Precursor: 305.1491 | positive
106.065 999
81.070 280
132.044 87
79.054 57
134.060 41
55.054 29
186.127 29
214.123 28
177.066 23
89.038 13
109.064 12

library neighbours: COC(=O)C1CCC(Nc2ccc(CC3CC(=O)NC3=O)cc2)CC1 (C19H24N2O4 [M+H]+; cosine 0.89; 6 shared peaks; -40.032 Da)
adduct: [M+H]+
neutral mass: 304.1423
formula: C16H20N2O4
fragments: 134.060 C8H8NO+, 132.044 C8H6NO+, 106.065 C7H8N+, 81.070 C6H9+, 79.054 C6H7+
smiles: c1(NC(=O)C2CCCC(C(=O)O)C2)ccc(CC(N)=O)cc1
instrument: Orbitrap ID-X
collision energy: 60% (normalized)
